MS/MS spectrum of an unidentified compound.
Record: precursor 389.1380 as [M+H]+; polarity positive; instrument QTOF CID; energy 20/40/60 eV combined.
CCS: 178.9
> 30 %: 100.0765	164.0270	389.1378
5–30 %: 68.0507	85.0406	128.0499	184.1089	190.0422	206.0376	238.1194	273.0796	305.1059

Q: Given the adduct [M+H]+, what is the neutral mass? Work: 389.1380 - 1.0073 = 388.1307 Da.
Accurate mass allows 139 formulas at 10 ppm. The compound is C19H21ClN4O3 (+1.3 ppm, 11 rings plus double bonds).
Interpreting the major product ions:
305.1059 C16H18ClN2O2+, loss of C3H4N2O
273.0796 C15H14ClN2O+, loss of C4H8N2O2
238.1194 C11H16N3O3+, loss of C8H6ClN
206.0376 C11H9ClNO+, loss of C8H13N3O2
190.0422 C11H9ClN+, loss of C8H13N3O3
184.1089 C8H14N3O2+, loss of C11H8ClNO
164.0270 C9H7ClN+, loss of C10H15N3O3
100.0765 C5H10NO+, loss of C14H12ClN3O2
68.0507 C4H6N+, loss of C15H16ClN3O3
Best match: COC1CC(c2nnc(C)o2)N(C(=O)CCn2ccc3cc(Cl)ccc32)C1 [C19H21ClN4O3]
